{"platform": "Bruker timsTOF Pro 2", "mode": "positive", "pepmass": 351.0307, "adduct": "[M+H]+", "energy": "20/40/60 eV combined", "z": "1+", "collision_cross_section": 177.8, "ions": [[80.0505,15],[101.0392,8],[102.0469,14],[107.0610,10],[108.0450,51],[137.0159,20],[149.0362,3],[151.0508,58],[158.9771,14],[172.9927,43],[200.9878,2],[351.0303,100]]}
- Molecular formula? C16H12Cl2N2O3
- Compound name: 3-(2,3-dichlorophenyl)-N-(2-oxo-2,3-dihydro-1,3-benzoxazol-5-yl)propanamide
- Structure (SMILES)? O=C(CCc1cccc(Cl)c1Cl)Nc1ccc2oc(=O)[nH]c2c1
